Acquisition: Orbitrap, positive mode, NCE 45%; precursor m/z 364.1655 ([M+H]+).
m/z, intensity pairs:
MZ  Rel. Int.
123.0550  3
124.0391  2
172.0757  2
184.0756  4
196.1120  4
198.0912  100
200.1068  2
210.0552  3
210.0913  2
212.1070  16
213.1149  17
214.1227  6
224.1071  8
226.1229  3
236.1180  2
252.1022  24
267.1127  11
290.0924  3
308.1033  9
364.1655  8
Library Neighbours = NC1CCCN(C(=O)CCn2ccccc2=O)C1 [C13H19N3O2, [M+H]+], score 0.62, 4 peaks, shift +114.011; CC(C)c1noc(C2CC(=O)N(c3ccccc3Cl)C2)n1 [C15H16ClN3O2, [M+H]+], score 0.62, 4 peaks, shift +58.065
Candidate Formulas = C21H21N3O3 (-0.2 ppm), C10H26FN5O6S (-1.5 ppm), C15H26ClF4NO2 (-1.6 ppm), C10H24ClF2N7O3 (-4.1 ppm); 32 CHNOPSFCl formulas within 5 ppm
Formula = C21H21N3O3
Fragments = 308.1033 C17H14N3O3+; 267.1127 C16H15N2O2+; 252.1022 C16H14NO2+; 224.1071 C15H14NO+; 214.1227 C14H16NO+; 213.1149 C14H15NO+; 212.1070 C14H14NO+; 198.0912 C13H12NO+
Np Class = Alkaloids > Anthranilic acid alkaloids
Smiles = CC1(C)C=CN2C(=O)C3=CCCN3C(=O)C2CC12Nc1ccccc1C2=O
Name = Austamide
Main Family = Trichocomaceae
